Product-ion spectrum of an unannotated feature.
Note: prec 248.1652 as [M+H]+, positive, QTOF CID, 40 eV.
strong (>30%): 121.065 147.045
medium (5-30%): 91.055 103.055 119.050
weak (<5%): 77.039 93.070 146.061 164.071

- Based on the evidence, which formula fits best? C15H21NO2
- What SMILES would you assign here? CCC(CC)CNC(=O)c1ccc2c(c1)CCO2
- Identity: N-(2-ethylbutyl)-2,3-dihydro-1-benzofuran-5-carboxamide
